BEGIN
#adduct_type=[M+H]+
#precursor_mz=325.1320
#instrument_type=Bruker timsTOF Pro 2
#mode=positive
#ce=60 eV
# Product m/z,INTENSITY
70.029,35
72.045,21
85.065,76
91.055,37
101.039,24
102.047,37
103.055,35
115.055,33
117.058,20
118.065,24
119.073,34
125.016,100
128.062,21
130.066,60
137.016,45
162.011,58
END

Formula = C16H21ClN2O3
Name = rac-2-(3-chlorophenyl)-N-[(1R,2S)-2-methoxy-2-methylcyclopropyl]morpholine-4-carboxamide
Smiles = COC1(C)CC1NC(=O)N1CCOC(c2cccc(Cl)c2)C1
